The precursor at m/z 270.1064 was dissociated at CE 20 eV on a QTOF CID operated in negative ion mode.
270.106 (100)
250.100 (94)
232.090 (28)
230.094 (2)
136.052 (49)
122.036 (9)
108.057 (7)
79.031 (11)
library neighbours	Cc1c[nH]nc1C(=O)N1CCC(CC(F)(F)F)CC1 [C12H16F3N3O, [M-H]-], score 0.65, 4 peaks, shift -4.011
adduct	[M-H]-
candidate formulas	C14H19ClFNO (-0.9 ppm), C12H15F2N3O2 (+1.6 ppm), C9H22ClN3O2S (+5.7 ppm), C15H14FN3O (+5.9 ppm); 16 CHNOPSFCl formulas within 10 ppm
formula	C12H15F2N3O2
precursor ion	C12H14F2N3O2-
fragments	250.100 C12H13FN3O2-; 232.090 C12H11FN3O-; 122.036 C5H4N3O-; 108.057 C5H6N3-; 79.031 C4H3N2-
groups	amide, alcohol
smiles	O=C(NCC1(O)CCC(F)(F)CC1)c1cnccn1
name	N-[(4,4-difluoro-1-hydroxycyclohexyl)methyl]pyrazine-2-carboxamide
